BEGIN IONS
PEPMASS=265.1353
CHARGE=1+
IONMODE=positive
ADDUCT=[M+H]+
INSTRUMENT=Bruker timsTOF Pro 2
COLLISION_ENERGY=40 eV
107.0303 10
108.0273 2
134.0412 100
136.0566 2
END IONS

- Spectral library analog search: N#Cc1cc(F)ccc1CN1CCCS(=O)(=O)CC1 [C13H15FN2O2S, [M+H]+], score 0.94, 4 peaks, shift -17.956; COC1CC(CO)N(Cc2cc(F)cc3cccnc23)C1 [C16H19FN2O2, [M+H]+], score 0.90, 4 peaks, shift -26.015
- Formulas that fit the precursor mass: C7H17FN8S (-0.3 ppm), C14H17FN2O2 (+2.3 ppm), C9H18ClFN6 (+5.6 ppm), C14H20N2OS (-6.1 ppm), C17H16N2O (+6.7 ppm); 13 CHNOPSFCl formulas within 10 ppm
- Formula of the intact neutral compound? C14H17FN2O2
- Identify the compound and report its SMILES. CN(Cc1ccc(F)c(C#N)c1)C1(CO)CCOC1
- Chemical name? 2-fluoro-5-({[3-(hydroxymethyl)oxolan-3-yl](methyl)amino}methyl)benzonitrile
